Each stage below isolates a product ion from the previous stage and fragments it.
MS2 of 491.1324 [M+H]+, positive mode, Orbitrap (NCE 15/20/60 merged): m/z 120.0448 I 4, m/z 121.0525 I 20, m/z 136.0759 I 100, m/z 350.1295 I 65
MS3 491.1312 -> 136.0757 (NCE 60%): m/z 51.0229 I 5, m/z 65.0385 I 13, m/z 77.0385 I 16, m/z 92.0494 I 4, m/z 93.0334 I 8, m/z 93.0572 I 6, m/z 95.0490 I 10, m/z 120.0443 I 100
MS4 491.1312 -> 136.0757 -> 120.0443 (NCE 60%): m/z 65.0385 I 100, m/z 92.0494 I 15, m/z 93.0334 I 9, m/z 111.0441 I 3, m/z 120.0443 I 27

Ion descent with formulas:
C23H27N2O6S2+ -(C15H17NO5S2)-> C8H10NO+ -(CH4)-> C7H6NO+
{"formula": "C23H26N2O6S2", "name": "N-{2-hydroxy-3-[(methylsulfonyl)(phenyl)amino]propyl}-N-(2-methoxyphenyl)benzenesulfonamide", "smiles": "COc1ccccc1N(CC(O)CN(c1ccccc1)S(C)(=O)=O)S(=O)(=O)c1ccccc1"}
